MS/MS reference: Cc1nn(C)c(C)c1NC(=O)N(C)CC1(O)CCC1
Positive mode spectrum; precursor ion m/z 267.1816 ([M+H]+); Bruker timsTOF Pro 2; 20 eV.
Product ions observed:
strong [> 30 %]: 152.0826 [C7H10N3O+], 267.1822 [C13H23N4O2+] | medium [5–30 %]: 98.0972 [C6H12N+], 116.1077 [C6H14NO+]
CCS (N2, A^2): 165.8
